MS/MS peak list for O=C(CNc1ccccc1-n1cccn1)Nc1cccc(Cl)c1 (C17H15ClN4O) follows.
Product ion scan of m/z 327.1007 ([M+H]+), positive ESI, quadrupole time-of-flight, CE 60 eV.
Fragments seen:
mid-size peaks [5-30%]:
77.0391, 102.0341, 104.0497, 118.0655, 119.0609, 128.0500, 129.0451, 143.0609, 157.0762, 170.0720, 172.0875
big peaks [>30%]:
92.0497, 131.0609, 132.0687, 145.0765, 155.0609
